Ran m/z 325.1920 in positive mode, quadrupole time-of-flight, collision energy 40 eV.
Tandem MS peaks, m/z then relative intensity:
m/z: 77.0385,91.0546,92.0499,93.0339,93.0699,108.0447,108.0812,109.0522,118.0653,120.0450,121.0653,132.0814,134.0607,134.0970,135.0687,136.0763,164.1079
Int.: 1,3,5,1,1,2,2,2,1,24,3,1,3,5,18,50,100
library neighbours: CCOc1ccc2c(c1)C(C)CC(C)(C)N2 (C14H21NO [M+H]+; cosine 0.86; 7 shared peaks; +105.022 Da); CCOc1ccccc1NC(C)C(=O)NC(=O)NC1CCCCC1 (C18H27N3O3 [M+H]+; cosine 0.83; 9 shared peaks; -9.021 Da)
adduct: [M+H]+
neutral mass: 324.1838
candidate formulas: C10H25FN8OS (-2.7 ppm), C20H24N2O2 (+2.9 ppm), C17H28ClF3 (+4.8 ppm); 27 CHNOPSFCl formulas within 10 ppm
formula: C20H24N2O2
precursor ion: C20H25N2O2+
fragments: 164.1079 C10H14NO+; 136.0763 C8H10NO+; 135.0687 C8H9NO+; 134.0970 C9H12N+; 120.0450 C7H6NO+
smiles: c12ccccc1CN(C(=O)C(C)Nc1ccccc1OCC)CC2
